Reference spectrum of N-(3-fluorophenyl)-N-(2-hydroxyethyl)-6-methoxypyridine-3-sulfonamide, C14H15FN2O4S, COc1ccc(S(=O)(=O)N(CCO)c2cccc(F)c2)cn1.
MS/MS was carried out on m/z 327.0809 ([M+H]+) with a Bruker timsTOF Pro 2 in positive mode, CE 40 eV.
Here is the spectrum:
80.051 (2), 94.030 (2), 109.053 (100), 124.057 (66, C7H7FN+), 174.023 (2)
Collision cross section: 170.1
